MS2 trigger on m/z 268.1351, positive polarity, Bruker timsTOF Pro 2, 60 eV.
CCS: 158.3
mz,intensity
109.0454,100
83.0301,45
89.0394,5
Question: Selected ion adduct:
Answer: [M+H]+
Question: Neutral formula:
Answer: C14H18FNO3
Question: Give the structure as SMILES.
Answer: O=C(O)CN(Cc1cccc(F)c1)CC1CCCO1
